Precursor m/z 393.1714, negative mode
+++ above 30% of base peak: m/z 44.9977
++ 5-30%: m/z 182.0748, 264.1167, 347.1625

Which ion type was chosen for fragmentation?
[M+HCOO]-
Empirical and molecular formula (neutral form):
C16H24N6OS
In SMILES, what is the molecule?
Cn1ncnc1C1(O)CCN(c2nc(C3CCCCC3)ns2)CC1
MS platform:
Orbitrap ID-X
Collision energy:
NCE 20
